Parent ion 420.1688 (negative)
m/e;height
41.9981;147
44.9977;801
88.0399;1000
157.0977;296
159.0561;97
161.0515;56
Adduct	[M+HCOO]-
Formula	C18H22FN5O3
Smiles	COCC(=O)N1CCN(C(=O)NCc2ccc(-n3ccnc3)c(F)c2)CC1
Name	N-{[3-fluoro-4-(1H-imidazol-1-yl)phenyl]methyl}-4-(2-methoxyacetyl)piperazine-1-carboxamide
Instrument	Orbitrap ID-X
Collision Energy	60% (normalized)
